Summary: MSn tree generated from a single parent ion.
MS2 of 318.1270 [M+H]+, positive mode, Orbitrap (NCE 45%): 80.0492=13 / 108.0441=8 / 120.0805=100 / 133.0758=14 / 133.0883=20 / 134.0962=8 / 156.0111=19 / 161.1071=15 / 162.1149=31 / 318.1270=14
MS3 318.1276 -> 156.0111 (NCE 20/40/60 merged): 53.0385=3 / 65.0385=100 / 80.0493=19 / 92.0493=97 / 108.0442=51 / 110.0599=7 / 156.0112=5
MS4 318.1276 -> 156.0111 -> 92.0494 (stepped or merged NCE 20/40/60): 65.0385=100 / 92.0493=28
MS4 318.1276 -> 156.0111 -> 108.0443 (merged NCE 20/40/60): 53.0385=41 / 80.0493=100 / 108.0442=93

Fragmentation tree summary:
C16H20N3O2S+ -(C10H14N2)-> C6H6NO2S+ -(O2S)-> C6H6N+
C16H20N3O2S+ -(C10H14N2)-> C6H6NO2S+ -(OS)-> C6H6NO+
Composition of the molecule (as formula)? C16H19N3O2S
SMILES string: Nc1ccc(S(=O)(=O)N2CCCCC2c2cccnc2)cc1
